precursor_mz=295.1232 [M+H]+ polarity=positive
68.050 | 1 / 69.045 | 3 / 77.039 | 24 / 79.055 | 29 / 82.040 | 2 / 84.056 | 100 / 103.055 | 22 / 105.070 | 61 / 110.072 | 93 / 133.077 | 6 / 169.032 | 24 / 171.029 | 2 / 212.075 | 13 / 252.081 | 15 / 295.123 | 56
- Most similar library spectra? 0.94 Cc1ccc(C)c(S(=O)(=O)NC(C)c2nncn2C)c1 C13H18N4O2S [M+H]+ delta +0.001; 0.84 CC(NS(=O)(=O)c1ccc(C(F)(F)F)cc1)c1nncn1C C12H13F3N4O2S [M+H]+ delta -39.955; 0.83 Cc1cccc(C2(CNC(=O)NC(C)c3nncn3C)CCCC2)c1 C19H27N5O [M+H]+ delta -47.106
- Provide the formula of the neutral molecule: C13H18N4O2S
- Precursor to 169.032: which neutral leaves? C5H10N4
- Which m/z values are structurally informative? 77.039 = phenyl
- What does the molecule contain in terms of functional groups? sulfonamide; benzene ring
- SMILES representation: S(=O)(=O)(NC(C)c1nncn1C)c1ccc(CC)cc1
- Instrument: Bruker timsTOF Pro 2
- Which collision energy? 20/40/60 eV combined
- CCS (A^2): 169.3
